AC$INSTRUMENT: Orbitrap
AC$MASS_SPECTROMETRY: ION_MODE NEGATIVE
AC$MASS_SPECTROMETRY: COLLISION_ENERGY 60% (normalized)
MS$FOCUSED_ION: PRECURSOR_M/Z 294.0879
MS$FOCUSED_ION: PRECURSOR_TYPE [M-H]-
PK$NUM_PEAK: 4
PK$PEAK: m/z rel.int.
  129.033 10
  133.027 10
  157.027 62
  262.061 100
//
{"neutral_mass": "295.0957", "precursor_ion": "C16H12N3O3-", "fragments": "262.061 C15H8N3O2-; 157.027 C8H3N3O-; 129.033 C7H3N3-", "neutral_losses": "CH4O (methanol) to 262.061", "formula": "C16H13N3O3", "rdbe": "12", "class": "Benzene and substituted derivatives / Benzophenones", "groups": "ketone; methoxy; carbamate; benzene ring; imidazole", "name": "mebendazole", "smiles": "COC(=O)Nc1nc2ccc(C(=O)c3ccccc3)cc2[nH]1"}
